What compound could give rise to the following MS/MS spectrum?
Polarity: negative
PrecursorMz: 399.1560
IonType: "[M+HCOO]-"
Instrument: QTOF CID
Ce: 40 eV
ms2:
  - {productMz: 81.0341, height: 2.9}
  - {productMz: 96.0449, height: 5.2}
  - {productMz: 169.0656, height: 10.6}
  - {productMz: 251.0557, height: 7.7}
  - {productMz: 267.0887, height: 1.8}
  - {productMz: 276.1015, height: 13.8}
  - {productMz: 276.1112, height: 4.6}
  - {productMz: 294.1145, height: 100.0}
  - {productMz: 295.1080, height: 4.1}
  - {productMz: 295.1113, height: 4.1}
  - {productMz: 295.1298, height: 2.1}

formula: C20H22N2O4
groups: amide, alcohol, benzene ring, piperidine
smiles: NC(=O)CC1(O)CCCN(C(=O)c2ccc(Oc3ccccc3)cc2)C1
